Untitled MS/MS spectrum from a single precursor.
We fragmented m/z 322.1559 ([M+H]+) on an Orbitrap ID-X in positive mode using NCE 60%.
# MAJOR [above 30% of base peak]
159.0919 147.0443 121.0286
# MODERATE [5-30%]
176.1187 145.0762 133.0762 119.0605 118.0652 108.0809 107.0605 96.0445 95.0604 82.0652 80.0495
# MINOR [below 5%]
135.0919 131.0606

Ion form [M+H]+; neutral M computed as 322.1559 - 1.0073 = 321.1486.
Considering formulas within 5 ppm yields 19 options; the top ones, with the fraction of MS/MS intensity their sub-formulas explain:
C16H20FN3O3 -0.8 ppm, 100%
C17H24NO3P -2.4 ppm, 60%
C19H19N3O2 +2.8 ppm, 100%
C9H17F2N9O2 +4.0 ppm, 64%
Tied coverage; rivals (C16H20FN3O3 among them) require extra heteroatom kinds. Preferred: C19H19N3O2, +2.8 ppm, RDBE 12.
Annotated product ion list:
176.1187 C10H14N3+, loss of C9H6O2
159.0919 C10H11N2+, loss of C9H9NO2
147.0443 C9H7O2+, loss of C10H13N3
145.0762 C9H9N2+, loss of C10H11NO2
121.0286 C7H5O2+, loss of C12H15N3
119.0605 C7H7N2+, loss of C12H13NO2
107.0605 C6H7N2+, loss of C13H13NO2
95.0604 C5H7N2+, loss of C14H13NO2
82.0652 C5H8N+, loss of C14H12N2O2
Observed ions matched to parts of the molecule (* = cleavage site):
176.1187 *N1CC2CC1CN2c1ccccn1
159.0919 *CC1CC(*)CN1c1ccccn1
147.0443 *C=CC(=O)c1ccccc1O
145.0762 *C1CC(*)N(c2ccccn2)C1
Best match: c1cccnc1N1CC2CC1CN2C=CC(=O)c1ccccc1O [C19H19N3O2]
Any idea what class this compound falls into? Organoheterocyclic compounds > Diazinanes > Piperazines
